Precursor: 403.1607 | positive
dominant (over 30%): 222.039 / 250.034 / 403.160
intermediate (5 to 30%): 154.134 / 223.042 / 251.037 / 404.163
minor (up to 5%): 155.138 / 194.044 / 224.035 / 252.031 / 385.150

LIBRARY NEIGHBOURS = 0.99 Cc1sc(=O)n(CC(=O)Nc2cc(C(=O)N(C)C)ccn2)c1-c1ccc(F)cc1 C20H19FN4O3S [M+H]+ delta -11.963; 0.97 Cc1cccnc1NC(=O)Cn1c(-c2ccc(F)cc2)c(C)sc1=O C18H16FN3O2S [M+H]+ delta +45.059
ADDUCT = [M+H]+
NEUTRAL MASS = 402.1526
CANDIDATE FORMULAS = C20H23FN4O2S (+2.1 ppm), C12H27FN6O4S2 (+3.7 ppm), C15H29F2N2O4PS (-4.8 ppm); 142 CHNOPSFCl formulas within 10 ppm
FORMULA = C20H23FN4O2S
FRAGMENTS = 250.034 C12H9FNO2S+; 222.039 C11H9FNOS+; 194.044 C10H9FNS+; 154.134 C8H16N3+
RDBE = 11
SMILES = CCC(C)n1nc(NC(=O)Cn2c(-c3ccc(F)cc3)c(C)sc2=O)cc1C
INSTRUMENT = Bruker timsTOF Pro 2
COLLISION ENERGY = 20 eV
CCS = 199.7
